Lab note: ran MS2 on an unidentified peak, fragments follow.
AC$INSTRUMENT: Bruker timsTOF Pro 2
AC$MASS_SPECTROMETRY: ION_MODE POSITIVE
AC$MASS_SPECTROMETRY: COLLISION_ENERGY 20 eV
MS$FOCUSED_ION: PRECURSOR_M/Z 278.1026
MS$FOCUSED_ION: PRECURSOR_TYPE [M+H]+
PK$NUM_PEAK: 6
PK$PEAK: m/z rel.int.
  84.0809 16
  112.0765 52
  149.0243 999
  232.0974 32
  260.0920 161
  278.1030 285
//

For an [M+H]+ ion, the uncharged species has mass 278.1026 - 1.0073 = 277.0953 Da.
Mass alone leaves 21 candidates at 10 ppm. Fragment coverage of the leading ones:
C14H15NO5 +1.1 ppm, 100%
C12H17F2NO2S +1.9 ppm, 100%
C9H18F3NO3S -2.3 ppm, 96%
C11H16FNO6 -3.0 ppm, 21%
Tied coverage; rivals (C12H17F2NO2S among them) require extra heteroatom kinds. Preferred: C14H15NO5, +1.1 ppm, RDBE 8.
Given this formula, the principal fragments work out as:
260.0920 C14H14NO4+, loss of water (H2O)
232.0974 C13H14NO3+, loss of formic acid (or H2O + CO) (CH2O2)
149.0243 C8H5O3+, loss of C6H11NO2
112.0765 C6H10NO+, loss of C8H6O4
The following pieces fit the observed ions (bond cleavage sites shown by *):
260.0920 *C(=O)C1CCCN(C(=O)c2cccc3c2OCO3)C1
232.0974 *C1CCCN(C(=O)c2cccc3c2OCO3)C1
149.0243 *C(=O)c1cccc2c1OCO2
In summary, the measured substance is O=C(O)C1CCCN(C(=O)c2cccc3c2OCO3)C1, of composition C14H15NO5.
